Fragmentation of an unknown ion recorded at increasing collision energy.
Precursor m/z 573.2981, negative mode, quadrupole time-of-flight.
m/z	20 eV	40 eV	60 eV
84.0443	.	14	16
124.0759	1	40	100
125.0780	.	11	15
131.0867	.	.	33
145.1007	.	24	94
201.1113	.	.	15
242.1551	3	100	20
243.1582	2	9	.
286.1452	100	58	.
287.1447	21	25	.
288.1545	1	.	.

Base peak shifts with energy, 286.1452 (C17H20NO3-) first, then 124.0759 (C7H10NO-) at the top of the ramp.
{"adduct": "[2M-H]-", "formula": "C17H21NO3", "smiles": "Cc1ccccc1C1CC(C)N(C(=O)C2(C(=O)O)CC2)C1"}
